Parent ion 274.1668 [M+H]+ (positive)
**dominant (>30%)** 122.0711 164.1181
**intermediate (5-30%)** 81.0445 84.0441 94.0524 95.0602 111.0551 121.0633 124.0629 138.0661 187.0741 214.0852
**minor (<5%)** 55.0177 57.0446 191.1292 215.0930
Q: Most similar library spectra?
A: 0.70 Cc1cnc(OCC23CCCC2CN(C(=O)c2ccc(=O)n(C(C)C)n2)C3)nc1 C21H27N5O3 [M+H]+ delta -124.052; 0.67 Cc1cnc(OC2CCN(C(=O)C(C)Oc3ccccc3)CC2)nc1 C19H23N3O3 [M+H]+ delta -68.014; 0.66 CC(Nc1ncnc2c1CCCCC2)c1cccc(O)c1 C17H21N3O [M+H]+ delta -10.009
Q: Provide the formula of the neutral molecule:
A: C14H19N5O
Q: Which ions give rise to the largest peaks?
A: 214.0852 C11H10N4O+, 164.1181 C9H14N3+, 124.0629 C6H8N2O+, 122.0711 C6H8N3+, 121.0633 C6H7N3+, 111.0551 C5H7N2O+, 95.0602 C5H7N2+, 94.0524 C5H6N2+
Q: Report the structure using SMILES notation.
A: c1(=O)cc(C)nc(CNc2cc(CC(C)C)ncn2)[nH]1
Q: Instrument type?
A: Orbitrap ID-X
Q: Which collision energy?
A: NCE 60%
